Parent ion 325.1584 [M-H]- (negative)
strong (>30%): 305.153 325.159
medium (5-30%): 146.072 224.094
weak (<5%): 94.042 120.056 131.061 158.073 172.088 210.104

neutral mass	326.1655
candidate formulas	C17H19FN6 (+0.5 ppm), C21H23FO2 (-7.8 ppm), C17H24F2N2S (+8.7 ppm); 39 CHNOPSFCl formulas within 10 ppm
formula	C17H19FN6
smiles	n1cccc(N2CC(F)CC2CNCc2cccc3cn[nH]c23)n1
name	{[(2S,4S)-4-fluoro-1-(pyridazin-3-yl)pyrrolidin-2-yl]methyl}[(1H-indazol-7-yl)methyl]amine
instrument	Bruker timsTOF Pro 2
collision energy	20 eV
ccs	173.8
